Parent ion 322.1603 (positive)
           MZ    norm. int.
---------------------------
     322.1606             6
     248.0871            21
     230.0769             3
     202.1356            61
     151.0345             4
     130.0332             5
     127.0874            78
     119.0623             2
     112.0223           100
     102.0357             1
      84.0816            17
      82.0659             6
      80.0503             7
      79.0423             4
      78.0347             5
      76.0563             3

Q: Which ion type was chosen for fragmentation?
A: [M+H]+
Q: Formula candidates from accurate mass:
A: C12H23N3O7 (-1.8 ppm), C13H24FN3O3S (+2.4 ppm), C10H23ClF3N5O (-4.0 ppm), C14H25FNO4P (+7.8 ppm); 30 CHNOPSFCl formulas within 10 ppm
Q: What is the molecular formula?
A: C13H24FN3O3S
Q: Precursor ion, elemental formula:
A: C13H25FN3O3S+
Q: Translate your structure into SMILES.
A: CC(C)(C)S(=O)(=O)N1CCC(NC(=O)N2CC(F)C2)CC1
Q: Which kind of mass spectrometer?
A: Bruker timsTOF Pro 2
Q: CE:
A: 20/40/60 eV combined
Q: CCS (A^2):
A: 167.2
